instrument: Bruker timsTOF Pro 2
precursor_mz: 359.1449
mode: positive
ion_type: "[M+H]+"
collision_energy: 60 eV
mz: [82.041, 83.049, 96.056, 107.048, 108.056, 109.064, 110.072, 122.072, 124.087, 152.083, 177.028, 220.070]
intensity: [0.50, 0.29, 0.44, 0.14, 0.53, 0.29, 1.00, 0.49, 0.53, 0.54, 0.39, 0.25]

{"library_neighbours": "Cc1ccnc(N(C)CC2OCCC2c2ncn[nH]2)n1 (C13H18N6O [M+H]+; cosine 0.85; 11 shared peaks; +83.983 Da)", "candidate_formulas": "C19H22F4S (-0.6 ppm), C14H17F3N6O2 (+3.1 ppm), C16H18N6O4 (-3.7 ppm), C20H15FN6 (+9.5 ppm); 88 CHNOPSFCl formulas within 10 ppm", "formula": "C14H17F3N6O2", "smiles": "COc1cc(C(F)(F)F)nc(N(C)CC2OCCC2c2ncn[nH]2)n1"}
